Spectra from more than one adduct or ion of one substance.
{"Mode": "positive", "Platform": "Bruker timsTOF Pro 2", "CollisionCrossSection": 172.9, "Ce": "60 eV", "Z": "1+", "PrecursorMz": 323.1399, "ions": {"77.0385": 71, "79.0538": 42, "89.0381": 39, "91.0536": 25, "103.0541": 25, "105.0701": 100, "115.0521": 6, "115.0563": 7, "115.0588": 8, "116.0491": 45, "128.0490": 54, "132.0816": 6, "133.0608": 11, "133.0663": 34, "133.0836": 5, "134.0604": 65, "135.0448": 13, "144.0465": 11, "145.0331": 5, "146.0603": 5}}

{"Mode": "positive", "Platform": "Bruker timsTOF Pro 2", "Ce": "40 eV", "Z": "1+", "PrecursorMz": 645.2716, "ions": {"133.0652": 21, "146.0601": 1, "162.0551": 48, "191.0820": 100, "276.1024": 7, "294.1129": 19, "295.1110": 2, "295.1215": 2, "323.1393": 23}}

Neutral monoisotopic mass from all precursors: 322.1326 from 323.1399 as [M+H]+; 322.1322 from 645.2716 as [2M+H]+.
Question: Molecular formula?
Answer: C19H18N2O3
Question: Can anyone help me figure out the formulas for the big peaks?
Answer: from the [M+H]+ precursor, 134.0604 C8H8NO+; 128.0490 C9H6N+; 116.0491 C8H6N+; 105.0701 C8H9+; 77.0385 C6H5+
Question: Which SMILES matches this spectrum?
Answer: O=C1NCC(C(=O)NC2c3ccccc3CC2O)c2ccccc21
